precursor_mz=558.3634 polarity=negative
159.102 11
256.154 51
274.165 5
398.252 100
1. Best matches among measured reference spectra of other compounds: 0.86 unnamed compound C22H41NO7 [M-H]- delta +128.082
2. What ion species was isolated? [M-H]-
3. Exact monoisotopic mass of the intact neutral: 559.3720
4. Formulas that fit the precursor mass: C29H53NO9 (-2.4 ppm), C26H48ClF2N9 (+3.1 ppm), C25H50ClN9O3 (-3.3 ppm), C34H46FN5O (+3.6 ppm), C26H45F4N9 (-4.9 ppm); 60 CHNOPSFCl formulas within 5 ppm
5. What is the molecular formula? C29H53NO9
6. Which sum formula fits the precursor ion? C29H52NO9-
7. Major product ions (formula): 398.252 C21H36NO6-; 256.154 C13H22NO4-; 159.102 C8H15O3-
8. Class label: Amino acids, peptides, and analogues
9. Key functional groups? carboxylic acid, ester, amide, alcohol
10. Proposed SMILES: O=C(CC(O)CCC(C)C)OC(CCC(C)C)CC(=O)OC(CCCCC(C)C)CC(=O)NC(CO)C(=O)O
11. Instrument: Orbitrap ID-X
12. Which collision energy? NCE 20%
